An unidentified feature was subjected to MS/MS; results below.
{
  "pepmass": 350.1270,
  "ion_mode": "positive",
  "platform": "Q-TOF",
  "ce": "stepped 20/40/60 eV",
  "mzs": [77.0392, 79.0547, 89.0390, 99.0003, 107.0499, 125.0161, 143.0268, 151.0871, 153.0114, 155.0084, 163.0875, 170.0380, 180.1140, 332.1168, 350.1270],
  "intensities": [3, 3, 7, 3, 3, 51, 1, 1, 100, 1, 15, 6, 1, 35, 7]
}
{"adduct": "[M+H]+", "neutral_mass": "349.1193", "precursor_ion": "C17H21ClN3O3+", "neutral_losses": "H2O (water) to 332.1168", "formula": "C17H20ClN3O3", "smiles": "c1(C)noc(C2CC(O)C(CNC(=O)c3cc(C)cc(Cl)c3)C2)n1"}
